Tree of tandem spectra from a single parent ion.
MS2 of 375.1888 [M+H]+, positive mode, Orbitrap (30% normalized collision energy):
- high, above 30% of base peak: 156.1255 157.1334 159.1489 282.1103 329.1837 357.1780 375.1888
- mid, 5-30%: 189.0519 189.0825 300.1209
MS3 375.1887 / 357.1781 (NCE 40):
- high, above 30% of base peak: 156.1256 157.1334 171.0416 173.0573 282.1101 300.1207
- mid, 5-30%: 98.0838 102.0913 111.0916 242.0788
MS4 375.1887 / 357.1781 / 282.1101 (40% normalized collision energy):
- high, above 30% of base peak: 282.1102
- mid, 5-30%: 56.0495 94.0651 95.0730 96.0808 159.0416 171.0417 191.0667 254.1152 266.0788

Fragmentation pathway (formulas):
C18H26F3N2O3+, minus H2O gives C18H24F3N2O2+, minus C3H9NO gives C15H15F3NO+
formula	C18H25F3N2O3
smiles	c1(C(F)(F)F)ccccc1C(C)(O)C(=O)N1CCN(CC(C)O)C(C)C1
